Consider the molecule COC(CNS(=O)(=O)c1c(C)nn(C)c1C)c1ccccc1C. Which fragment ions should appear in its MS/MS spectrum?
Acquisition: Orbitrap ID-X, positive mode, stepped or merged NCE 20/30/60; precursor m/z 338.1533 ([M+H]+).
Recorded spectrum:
    [56.049,0.302]
    [105.070,0.020]
    [109.076,0.072]
    [110.084,0.321]
    [111.091,0.054]
    [125.071,0.050]
    [132.081,0.024]
    [133.088,0.033]
    [173.038,1.000]
    [306.127,0.159]
    [338.153,0.136]
